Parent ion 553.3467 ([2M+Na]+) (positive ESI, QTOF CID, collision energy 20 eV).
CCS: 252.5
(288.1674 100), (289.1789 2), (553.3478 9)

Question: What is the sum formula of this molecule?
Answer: C14H23N3O2
